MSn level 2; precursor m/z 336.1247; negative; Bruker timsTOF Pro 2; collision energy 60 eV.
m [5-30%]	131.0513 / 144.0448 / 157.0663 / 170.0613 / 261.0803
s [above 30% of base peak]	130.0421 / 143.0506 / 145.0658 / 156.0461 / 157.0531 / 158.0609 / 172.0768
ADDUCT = [M-H]-
FORMULA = C20H19NO4
PRECURSOR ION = C20H18NO4-
FRAGMENTS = 172.0768 C11H10NO-; 157.0531 C10H7NO-; 145.0658 C10H9O-; 143.0506 C10H7O-; 130.0421 C9H6O-
NAME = 4-({6'-methoxy-2',3'-dihydro-1'H-spiro[cyclopropane-1,4'-isoquinolin]-2'-yl}carbonyl)benzoic acid
SMILES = COc1ccc2c(c1)C1(CC1)CN(C(=O)c1ccc(C(=O)O)cc1)C2
